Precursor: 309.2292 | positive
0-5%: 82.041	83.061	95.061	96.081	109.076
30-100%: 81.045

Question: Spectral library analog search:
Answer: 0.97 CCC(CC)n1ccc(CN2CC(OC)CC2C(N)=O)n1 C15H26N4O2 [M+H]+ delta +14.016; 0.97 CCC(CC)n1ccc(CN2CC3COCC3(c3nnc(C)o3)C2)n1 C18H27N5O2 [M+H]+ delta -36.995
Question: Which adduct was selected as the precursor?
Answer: [M+H]+
Question: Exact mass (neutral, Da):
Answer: 308.2212
Question: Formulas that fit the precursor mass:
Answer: C16H28N4O2 (+2.3 ppm), C15H33ClN2O2 (-3.7 ppm), C15H32O6 (+6.6 ppm), C9H25FN10O (+7.3 ppm), C11H26F2N8 (-9.5 ppm); 10 CHNOPSFCl formulas within 10 ppm
Question: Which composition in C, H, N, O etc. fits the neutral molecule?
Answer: C16H28N4O2
Question: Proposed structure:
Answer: c1cn(C(CC)CC)nc1CN1CCCC(O)(CC(N)=O)C1
Question: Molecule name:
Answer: 2-(3-hydroxy-1-{[1-(pentan-3-yl)-1H-pyrazol-3-yl]methyl}piperidin-3-yl)acetamide
Question: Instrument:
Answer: Bruker timsTOF Pro 2
Question: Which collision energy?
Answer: 60 eV
Question: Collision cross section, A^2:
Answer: 174.0
